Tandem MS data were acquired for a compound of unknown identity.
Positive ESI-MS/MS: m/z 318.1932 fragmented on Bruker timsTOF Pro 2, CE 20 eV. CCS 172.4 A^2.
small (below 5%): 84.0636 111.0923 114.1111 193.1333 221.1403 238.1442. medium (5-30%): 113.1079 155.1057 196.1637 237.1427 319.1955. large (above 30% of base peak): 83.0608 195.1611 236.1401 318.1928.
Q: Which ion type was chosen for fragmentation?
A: [M+H]+
Q: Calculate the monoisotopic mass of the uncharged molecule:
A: 317.1852
Q: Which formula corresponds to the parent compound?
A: C16H23N5O2
Q: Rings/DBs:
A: 8
Q: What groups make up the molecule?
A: tertiary amine; urea; piperazine; furan; imidazole
Q: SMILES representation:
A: CCN1CCN(C(=O)NCc2ccoc2)CC1c1nccn1C
